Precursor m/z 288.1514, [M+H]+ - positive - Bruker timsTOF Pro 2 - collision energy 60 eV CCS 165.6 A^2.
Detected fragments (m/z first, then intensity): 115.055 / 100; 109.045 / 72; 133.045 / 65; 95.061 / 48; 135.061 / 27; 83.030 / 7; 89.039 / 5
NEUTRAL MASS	287.1434
PRECURSOR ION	C16H19FN3O+
FRAGMENTS	133.045 C9H6F+; 115.055 C9H7+; 109.045 C7H6F+
DIAGNOSTIC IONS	109.045 = fluorobenzyl
FORMULA	C16H18FN3O
RDBE	9
GROUPS	amide; benzene ring; imidazole; aryl fluoride
SMILES	CN(Cc1nccn1C)C(=O)C1(c2ccc(F)cc2)CC1
